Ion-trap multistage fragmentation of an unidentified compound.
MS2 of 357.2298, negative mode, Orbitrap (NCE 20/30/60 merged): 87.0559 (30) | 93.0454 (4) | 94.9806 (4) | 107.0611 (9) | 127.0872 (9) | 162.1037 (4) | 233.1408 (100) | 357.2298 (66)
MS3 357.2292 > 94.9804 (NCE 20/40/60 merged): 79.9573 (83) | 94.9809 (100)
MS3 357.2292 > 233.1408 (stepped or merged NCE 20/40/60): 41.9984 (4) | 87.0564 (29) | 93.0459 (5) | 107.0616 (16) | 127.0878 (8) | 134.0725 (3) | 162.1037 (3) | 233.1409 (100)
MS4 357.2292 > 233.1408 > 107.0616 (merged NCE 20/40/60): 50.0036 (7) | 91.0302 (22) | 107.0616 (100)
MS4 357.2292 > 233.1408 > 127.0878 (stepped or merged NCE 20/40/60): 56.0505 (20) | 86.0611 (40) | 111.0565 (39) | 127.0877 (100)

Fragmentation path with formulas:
C20H29N4O2- -(C8H12O)-> C12H17N4O- -(C6H10N2O)-> C6H7N2-
C20H29N4O2- -(C8H12O)-> C12H17N4O- -(C6H6N2)-> C6H11N2O-
What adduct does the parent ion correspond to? [M-H]-. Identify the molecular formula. C20H30N4O2. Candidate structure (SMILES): CC(NC(=O)CC1CCCCC1)C(=O)NC1CCN(c2ccccn2)C1.
